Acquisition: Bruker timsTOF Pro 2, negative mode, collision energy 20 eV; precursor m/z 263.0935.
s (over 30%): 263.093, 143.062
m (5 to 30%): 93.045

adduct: [M-H]-
candidate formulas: C15H12N4O (-1.3 ppm), C10H12F4N4 (+3.7 ppm), C12H21FOS2 (-3.8 ppm), C9H17ClN4O3 (+7.0 ppm), C14H17ClN2O (-8.2 ppm); 23 CHNOPSFCl formulas within 10 ppm
formula: C15H12N4O
smiles: O=C(Nc1ccncc1)c1c[nH]nc1-c1ccccc1
